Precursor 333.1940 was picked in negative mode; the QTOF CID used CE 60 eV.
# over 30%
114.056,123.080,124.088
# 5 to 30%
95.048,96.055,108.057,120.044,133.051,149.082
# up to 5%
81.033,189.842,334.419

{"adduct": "[M-H]-", "formula": "C17H26N4O3", "name": "(1r,3r)-3-{[(1-cyclopentyl-5-propyl-1H-pyrazol-4-yl)carbamoyl]amino}cyclobutane-1-carboxylic acid", "smiles": "CCCc1c(NC(=O)NC2CC(C(=O)O)C2)cnn1C1CCCC1"}
